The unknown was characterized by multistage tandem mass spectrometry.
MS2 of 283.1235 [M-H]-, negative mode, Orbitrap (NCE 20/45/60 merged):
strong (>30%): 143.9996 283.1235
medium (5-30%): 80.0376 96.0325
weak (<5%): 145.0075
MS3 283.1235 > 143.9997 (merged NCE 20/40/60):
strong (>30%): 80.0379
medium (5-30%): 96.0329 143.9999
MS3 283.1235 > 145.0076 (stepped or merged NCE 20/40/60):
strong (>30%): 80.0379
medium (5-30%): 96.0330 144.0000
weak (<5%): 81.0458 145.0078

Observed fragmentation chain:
C12H19N4O2S- -(C8H15N2)-> C4H4N2O2S-
C12H19N4O2S- -(C8H14N2)-> C4H5N2O2S-
Give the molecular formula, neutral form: C12H20N4O2S. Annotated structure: Cc1[nH]ncc1S(=O)(=O)N1CC2CCCC(N)C2C1.
